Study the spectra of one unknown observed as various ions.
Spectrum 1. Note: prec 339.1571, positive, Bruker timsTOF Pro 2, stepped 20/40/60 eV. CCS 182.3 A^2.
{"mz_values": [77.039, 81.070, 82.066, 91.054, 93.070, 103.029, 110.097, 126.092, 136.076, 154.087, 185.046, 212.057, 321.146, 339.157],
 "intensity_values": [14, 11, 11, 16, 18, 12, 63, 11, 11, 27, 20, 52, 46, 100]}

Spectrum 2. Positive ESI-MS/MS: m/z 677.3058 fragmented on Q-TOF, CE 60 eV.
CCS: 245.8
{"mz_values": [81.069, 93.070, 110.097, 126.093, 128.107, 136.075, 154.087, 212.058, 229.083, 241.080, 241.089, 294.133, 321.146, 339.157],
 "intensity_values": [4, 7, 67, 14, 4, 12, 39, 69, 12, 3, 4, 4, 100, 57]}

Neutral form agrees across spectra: 338.1498 from 339.1571 as [M+H]+, 338.1493 from 677.3058 as [2M+H]+.
Give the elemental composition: C17H18N6O2. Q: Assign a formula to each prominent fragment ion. from the [M+H]+ precursor, 321.146 C17H17N6O+, 212.057 C10H6N5O+, 185.046 C9H5N4O+, 154.087 C8H12NO2+, 110.097 C7H12N+. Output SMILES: N#Cc1cccnc1-n1cc(NC(=O)N2CCC3CCC(O)C32)cn1.
